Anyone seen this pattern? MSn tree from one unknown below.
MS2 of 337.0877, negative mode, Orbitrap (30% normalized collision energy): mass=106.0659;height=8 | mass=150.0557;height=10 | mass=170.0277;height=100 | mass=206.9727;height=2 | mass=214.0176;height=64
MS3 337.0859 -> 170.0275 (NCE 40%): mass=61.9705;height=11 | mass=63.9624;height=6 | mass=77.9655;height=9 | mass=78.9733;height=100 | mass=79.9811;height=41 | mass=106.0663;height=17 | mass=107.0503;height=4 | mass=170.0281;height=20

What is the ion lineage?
C15H17N2O5S- -(C8H9NO3)-> C7H8NO2S-
Precursor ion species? [M-H]-
State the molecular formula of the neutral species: C15H18N2O5S
SMILES: Cc1cc(C(=O)O)ccc1S(=O)(=O)NC(C)c1c(C)noc1C
